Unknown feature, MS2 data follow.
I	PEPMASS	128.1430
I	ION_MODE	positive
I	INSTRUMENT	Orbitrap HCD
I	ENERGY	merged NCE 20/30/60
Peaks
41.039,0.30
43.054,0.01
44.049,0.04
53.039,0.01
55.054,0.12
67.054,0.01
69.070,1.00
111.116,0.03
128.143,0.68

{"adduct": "[M+H-H2O]+", "precursor_ion": "C8H18N+", "formula": "C8H19NO", "class": "Alcohols and polyols", "smiles": "CC(N)CCCC(C)(C)O", "name": "heptaminol"}
